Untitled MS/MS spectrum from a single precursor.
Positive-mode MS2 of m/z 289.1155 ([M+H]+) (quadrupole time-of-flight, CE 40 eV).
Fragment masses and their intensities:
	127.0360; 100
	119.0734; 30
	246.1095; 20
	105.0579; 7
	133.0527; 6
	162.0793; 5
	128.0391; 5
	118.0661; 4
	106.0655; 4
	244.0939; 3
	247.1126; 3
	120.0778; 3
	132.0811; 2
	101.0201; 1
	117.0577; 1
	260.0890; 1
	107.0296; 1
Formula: C16H14F2N2O
Smiles: O=C1NCCc2ccc(NCc3cc(F)cc(F)c3)cc21
Name: 7-{[(3,5-difluorophenyl)methyl]amino}-1,2,3,4-tetrahydroisoquinolin-1-one
